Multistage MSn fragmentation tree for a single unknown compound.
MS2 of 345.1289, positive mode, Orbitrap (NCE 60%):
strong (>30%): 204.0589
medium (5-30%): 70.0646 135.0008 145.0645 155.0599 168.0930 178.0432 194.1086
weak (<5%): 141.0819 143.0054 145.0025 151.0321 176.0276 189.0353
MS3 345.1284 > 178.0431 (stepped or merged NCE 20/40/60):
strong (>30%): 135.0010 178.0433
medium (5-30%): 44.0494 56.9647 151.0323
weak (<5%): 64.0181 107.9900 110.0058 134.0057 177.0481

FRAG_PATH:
C16H18FN6S+ -(C8H10FN3)-> C8H8N3S+
Determine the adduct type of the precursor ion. [M+H]+
What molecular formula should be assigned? C16H17FN6S
Structure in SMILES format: Cc1nc(C)c(F)c(N2CCN(c3ncnc4sccc34)CC2)n1
